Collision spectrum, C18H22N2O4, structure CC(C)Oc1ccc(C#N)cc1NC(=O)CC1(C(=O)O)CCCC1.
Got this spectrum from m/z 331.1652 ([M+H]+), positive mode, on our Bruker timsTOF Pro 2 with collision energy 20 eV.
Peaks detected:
109.065,3  127.076,7  135.056,15  177.103,32  225.103,5  243.113,30  271.108,100  313.156,11
